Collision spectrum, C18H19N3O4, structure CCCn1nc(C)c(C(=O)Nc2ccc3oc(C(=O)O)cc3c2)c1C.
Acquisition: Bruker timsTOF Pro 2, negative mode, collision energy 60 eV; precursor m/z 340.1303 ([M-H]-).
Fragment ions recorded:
strong (>30%): 131.0374 132.0453
medium (5-30%): 95.0613 104.0262 158.0245
weak (<5%): 104.0511 115.0188 137.1075 224.0829 252.0777
